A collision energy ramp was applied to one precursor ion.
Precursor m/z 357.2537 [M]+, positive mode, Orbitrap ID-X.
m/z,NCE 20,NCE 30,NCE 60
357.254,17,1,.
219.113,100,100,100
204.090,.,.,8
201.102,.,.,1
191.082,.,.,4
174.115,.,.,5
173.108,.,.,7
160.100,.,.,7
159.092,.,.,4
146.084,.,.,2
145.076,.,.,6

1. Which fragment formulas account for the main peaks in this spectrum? 219.113 C12H15N2O2+
2. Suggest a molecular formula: C22H33N2O2+
3. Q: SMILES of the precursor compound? CCc1n(CC(=O)OC2CC(C)CCC2C(C)C)c2ccccc2[n+]1C
